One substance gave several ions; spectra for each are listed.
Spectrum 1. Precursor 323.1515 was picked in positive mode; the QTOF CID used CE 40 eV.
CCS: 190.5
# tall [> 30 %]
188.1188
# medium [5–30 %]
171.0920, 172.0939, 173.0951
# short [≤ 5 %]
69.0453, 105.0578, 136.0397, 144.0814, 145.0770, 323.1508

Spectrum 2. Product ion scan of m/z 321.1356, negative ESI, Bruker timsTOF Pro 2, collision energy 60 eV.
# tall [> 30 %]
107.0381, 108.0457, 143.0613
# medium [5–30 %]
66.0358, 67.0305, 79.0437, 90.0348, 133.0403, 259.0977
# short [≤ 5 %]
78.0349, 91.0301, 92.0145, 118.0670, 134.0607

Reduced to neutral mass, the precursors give 322.1442 from 323.1515 as [M+H]+, 322.1429 from 321.1356 as [M-H]-.
Deduce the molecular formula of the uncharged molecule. C18H18N4O2. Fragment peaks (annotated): from the [M+H]+ precursor, 188.1188 C11H14N3+, 171.0920 C11H11N2+. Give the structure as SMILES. Cc1ccc(C(=O)NC(C)c2ccc(-n3ccnc3)cc2)c(=O)[nH]1.
